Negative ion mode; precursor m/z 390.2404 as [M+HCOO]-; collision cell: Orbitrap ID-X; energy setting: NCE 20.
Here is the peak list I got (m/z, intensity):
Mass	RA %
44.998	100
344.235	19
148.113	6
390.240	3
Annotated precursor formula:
C21H32N3O4-
State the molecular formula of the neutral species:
C20H31N3O2
What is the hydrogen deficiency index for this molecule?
7
Can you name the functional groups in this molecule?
tertiary amine, urea, benzene ring, morpholine
Proposed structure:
C1COCCN1C1(CNC(=O)Nc2ccc(C(C)(C)C)cc2)CCC1
